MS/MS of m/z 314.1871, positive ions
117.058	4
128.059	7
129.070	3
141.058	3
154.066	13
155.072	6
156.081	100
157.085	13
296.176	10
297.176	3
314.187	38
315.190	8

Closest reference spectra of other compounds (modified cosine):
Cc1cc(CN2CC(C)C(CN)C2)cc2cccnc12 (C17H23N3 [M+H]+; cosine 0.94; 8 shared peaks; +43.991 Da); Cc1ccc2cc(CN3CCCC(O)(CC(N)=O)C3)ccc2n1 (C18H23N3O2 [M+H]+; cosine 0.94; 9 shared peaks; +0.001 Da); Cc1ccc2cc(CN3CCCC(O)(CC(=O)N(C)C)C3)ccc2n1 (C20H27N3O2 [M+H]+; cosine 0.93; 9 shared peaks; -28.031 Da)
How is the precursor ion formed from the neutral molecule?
[M+H]+
What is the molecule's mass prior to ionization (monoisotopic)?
313.1790
Possible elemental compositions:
C18H23N3O2 (+2.5 ppm), C17H28ClNO2 (-3.3 ppm), C10H27N5O4S (+4.6 ppm), C11H20FN9O (+7.5 ppm), C12H28ClN3O4 (+9.5 ppm); 25 CHNOPSFCl formulas within 10 ppm
Q: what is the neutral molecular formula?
C18H23N3O2
What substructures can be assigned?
amide, alcohol, tertiary amine, benzene ring, pyridine, piperidine
Write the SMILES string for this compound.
c1c(CN2CCCC(O)(CC(N)=O)C2)cc2cccnc2c1C
Instrument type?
Bruker timsTOF Pro 2
Collision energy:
20/40/60 eV combined
CCS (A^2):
177.9
